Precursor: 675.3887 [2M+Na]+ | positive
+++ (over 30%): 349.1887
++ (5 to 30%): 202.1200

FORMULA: C20H26N2O2
PRECURSOR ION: C40H52N4NaO4+
FRAGMENTS: 349.1887 C20H26N2NaO2+; 202.1200 C11H17NNaO+
SMILES: COCC(Cc1ccccc1)N(C)C(=O)NCc1cccc(C)c1
NAME: 3-(1-methoxy-3-phenylpropan-2-yl)-3-methyl-1-[(3-methylphenyl)methyl]urea
INSTRUMENT: Bruker timsTOF Pro 2
COLLISION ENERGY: 60 eV
CCS: 253.8
